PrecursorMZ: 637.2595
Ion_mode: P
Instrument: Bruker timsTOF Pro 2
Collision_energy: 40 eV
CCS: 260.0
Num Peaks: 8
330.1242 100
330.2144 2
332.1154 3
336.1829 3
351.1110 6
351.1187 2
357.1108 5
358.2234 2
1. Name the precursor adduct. [2M+Na]+
2. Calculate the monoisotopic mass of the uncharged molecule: 307.1339
3. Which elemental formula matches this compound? C17H22ClNO2
4. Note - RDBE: 7
